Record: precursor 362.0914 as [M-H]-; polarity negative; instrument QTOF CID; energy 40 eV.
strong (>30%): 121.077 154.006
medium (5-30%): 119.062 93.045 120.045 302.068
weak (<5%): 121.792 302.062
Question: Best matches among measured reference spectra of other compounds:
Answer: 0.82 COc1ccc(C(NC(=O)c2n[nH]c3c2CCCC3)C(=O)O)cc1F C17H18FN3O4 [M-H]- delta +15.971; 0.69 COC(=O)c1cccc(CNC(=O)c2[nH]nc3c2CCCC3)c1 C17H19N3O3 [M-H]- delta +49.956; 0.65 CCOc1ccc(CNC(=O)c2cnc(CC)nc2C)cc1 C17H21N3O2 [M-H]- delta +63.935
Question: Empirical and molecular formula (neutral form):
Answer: C17H18ClN3O4
Question: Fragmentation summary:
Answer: 154.006 C7H5ClNO-; 121.077 C7H9N2-; 120.045 C7H6NO-; 119.062 C7H7N2-; 93.045 C5H5N2-
Question: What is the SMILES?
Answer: COc1ccc(C(NC(=O)c2cnn3c2CCCC3)C(=O)O)cc1Cl
